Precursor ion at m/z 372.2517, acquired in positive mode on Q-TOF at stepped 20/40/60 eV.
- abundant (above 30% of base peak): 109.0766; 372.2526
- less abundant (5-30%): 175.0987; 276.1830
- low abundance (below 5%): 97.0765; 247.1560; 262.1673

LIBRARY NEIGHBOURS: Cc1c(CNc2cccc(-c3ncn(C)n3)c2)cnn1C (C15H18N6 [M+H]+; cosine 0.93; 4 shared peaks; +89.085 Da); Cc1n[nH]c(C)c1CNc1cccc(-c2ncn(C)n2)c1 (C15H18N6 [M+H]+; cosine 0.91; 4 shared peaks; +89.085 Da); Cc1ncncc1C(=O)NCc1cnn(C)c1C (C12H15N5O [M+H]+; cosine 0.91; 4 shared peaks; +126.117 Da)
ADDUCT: [M+H]+
FORMULA: C19H29N7O
FRAGMENTS: 276.1830 C14H22N5O+, 175.0987 C9H11N4+, 109.0766 C6H9N2+
SMILES: Cc1cn(C)c(CNC2CCN(c3nc(C(=O)N(C)C)nc(C)c3C)C2)n1
